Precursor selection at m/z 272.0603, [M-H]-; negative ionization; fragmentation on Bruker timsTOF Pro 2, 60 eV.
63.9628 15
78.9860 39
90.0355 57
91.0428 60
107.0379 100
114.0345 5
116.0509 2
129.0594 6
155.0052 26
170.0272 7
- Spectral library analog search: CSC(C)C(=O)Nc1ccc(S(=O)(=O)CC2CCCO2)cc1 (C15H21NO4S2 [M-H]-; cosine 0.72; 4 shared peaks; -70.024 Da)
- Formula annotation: C11H15NO5S
- Assign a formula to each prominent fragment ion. 155.0052 C6H5NO2S-, 91.0428 C6H5N-, 90.0355 C6H4N-, 78.9860 CH3O2S-, 63.9628 O2S-
- SMILES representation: CC(O)(CNc1ccccc1S(C)(=O)=O)C(=O)O
